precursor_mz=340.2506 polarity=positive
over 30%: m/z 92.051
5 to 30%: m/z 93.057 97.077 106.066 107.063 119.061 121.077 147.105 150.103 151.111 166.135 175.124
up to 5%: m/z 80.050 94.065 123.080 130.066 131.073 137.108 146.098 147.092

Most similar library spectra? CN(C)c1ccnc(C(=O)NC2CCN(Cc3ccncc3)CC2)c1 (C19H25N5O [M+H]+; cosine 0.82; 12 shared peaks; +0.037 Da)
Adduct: [M+H]+
Formula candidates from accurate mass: C20H29N5 (+3.0 ppm), C16H34FNO5 (+3.6 ppm), C12H33N7O2S (+4.9 ppm), C17H33N5S (-6.9 ppm), C19H33NO4 (+7.0 ppm); 12 CHNOPSFCl formulas within 10 ppm
Molecular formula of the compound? C20H29N5
Molecular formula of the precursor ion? C20H30N5+
MS2 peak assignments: 175.124 C11H15N2+, 166.135 C9H16N3+, 150.103 C8H12N3+, 147.105 C10H13N+, 121.077 C7H9N2+, 119.061 C7H7N2+, 106.066 C7H8N+, 92.051 C6H6N+
functional_groups: tertiary amine; pyridine; piperidine; pyrimidine
Assigned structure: Cc1cc(N(C)C2CCN(Cc3ccncc3)CC2)nc(C(C)C)n1
Which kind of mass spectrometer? Bruker timsTOF Pro 2
Energy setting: 60 eV
CCS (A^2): 196.1
